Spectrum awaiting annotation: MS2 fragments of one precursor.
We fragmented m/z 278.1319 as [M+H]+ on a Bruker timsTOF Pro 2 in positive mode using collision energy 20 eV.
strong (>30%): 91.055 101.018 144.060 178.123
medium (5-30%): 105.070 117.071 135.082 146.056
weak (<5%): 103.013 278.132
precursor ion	C14H20N3OS+
formula	C14H19N3OS
groups	alcohol; tertiary amine; benzene ring
smiles	c1(C)nnc(CN(C)C(CCO)c2ccccc2)s1
